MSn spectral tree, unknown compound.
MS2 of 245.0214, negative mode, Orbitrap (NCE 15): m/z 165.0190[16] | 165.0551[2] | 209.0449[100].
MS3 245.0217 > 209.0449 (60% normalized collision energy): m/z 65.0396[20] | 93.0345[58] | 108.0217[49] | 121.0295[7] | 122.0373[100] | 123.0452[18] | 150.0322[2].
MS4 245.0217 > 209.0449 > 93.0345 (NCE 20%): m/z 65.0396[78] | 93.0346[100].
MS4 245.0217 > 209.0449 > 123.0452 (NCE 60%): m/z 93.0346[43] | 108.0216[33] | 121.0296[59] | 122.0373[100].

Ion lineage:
C10H10ClO5- -(ClH)-> C10H9O5- -(C4H4O4)-> C6H5O-
C10H10ClO5- -(ClH)-> C10H9O5- -(C3H2O3)-> C7H7O2-
Adduct: [M+Cl]-
Formula: C10H10O5
Class: Benzene and substituted derivatives / Benzoic acids and derivatives
Smiles: CC1OC(=O)c2c(O)ccc(O)c2C1O
